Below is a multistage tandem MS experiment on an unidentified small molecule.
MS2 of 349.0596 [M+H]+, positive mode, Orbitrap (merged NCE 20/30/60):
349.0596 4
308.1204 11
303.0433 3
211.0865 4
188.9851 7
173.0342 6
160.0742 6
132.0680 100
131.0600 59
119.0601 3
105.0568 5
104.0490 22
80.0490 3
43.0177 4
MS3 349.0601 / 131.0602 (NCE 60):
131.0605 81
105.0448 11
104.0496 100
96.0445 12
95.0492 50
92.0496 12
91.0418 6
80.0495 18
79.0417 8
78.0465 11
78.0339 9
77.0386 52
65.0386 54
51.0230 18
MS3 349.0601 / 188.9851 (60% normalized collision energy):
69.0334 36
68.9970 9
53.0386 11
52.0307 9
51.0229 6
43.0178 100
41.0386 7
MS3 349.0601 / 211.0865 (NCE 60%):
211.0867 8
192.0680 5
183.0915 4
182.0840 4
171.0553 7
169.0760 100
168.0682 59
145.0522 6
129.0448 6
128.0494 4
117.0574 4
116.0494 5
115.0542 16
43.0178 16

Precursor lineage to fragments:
C14H13N4O5S+, minus C8H8N4 gives C6H5O5S+
Suggest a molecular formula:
C14H12N4O5S
Structure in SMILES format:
Cc1oc(C(=O)O)cc1S(=O)(=O)Nc1ccccc1-n1ccnn1
